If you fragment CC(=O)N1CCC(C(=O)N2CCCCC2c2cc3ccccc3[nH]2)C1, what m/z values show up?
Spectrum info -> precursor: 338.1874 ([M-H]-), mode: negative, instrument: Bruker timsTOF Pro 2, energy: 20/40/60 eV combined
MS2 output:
m/z	INTENSITY
113.0722	36
116.0505	6
129.0581	4
155.0829	23
166.0667	10
182.0977	37
199.1247	28
338.1887	100
